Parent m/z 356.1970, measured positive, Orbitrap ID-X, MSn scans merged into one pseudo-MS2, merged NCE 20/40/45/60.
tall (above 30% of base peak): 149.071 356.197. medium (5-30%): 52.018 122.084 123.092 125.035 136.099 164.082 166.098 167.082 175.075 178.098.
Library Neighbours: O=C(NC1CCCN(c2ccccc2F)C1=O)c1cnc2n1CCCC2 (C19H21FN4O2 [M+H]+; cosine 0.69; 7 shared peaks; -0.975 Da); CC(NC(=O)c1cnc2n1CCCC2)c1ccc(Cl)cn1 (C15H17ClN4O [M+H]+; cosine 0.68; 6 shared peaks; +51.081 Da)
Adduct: [M+H]+
Formula: C20H25N3O3
Smiles: COc1ccc(C2CCCN2C(=O)c2cnc3n2CCCC3)c(OC)c1
